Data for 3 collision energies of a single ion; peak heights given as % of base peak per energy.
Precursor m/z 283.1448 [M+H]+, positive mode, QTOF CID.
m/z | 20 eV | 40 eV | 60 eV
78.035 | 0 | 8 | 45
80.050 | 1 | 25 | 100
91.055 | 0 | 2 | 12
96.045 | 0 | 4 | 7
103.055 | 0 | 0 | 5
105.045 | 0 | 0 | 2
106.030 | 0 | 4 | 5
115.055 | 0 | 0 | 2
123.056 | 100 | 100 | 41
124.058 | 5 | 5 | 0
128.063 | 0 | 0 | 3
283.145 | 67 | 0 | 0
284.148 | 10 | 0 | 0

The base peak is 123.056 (C6H7N2O+) when the collision energy is low and 80.050 (C5H6N+) when it is high.
Fragments	123.056 C6H7N2O+, 91.055 C7H7+, 80.050 C5H6N+, 78.035 C5H4N+
Formula	C17H18N2O2
Smiles	O=C(NC1(c2ccccc2)CCOCC1)c1cccnc1
